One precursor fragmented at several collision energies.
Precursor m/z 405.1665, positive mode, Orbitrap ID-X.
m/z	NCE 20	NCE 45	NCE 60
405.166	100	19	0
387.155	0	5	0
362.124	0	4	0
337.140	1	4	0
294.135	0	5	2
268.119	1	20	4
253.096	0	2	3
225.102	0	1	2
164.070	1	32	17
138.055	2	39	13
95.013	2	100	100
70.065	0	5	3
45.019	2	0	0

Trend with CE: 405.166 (C21H21N6O3+) dominant early, 95.013 (C5H3O2+) dominant late.
Identify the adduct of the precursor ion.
[M+H]+
Which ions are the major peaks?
268.119 C14H14N5O+; 164.070 C9H10NO2+; 138.055 C7H8NO2+; 95.013 C5H3O2+
Q: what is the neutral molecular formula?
C21H20N6O3
Report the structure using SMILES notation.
COc1ccc(-n2ncc3c(N4CCN(C(=O)c5ccco5)CC4)ncnc32)cc1
